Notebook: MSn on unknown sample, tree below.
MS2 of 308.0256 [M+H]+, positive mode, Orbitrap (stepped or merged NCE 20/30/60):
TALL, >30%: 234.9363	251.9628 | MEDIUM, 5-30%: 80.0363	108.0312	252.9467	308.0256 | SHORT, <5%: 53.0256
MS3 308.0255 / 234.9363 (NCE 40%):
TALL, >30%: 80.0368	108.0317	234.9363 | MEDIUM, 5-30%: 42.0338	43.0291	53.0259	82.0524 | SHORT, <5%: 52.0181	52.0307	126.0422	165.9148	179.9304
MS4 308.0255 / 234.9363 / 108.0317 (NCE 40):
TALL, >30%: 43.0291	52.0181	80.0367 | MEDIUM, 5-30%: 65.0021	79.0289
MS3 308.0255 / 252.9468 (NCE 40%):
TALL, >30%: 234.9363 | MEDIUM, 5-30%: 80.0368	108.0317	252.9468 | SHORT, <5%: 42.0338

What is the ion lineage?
C9H15IN3O+, minus C4H11N gives C5H4IN2O+, minus I gives C5H4N2O+
{"formula": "C9H14IN3O", "smiles": "CCC(C)NC(=O)c1nn(C)cc1I"}
